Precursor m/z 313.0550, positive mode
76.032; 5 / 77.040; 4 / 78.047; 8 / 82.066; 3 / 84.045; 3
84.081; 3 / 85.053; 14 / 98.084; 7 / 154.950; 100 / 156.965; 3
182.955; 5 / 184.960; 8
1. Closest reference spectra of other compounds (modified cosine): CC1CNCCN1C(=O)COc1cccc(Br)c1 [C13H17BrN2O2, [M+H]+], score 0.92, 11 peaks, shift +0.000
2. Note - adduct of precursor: [M+H]+
3. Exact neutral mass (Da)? 312.0473
4. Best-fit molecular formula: C13H17BrN2O2
5. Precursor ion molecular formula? C13H18BrN2O2+
6. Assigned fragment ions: 184.960 C7H6BrO+, 154.950 C6H4Br+, 98.084 C5H10N2+, 85.053 C4H7NO+, 84.045 C4H6NO+, 78.047 C6H6+, 77.040 C6H5+, 76.032 C6H4+
7. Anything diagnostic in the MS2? 77.040 = phenyl
8. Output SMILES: CC1CN(C(=O)COc2cccc(Br)c2)CCN1
9. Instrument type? Bruker timsTOF Pro 2
10. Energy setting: 60 eV
11. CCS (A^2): 160.9
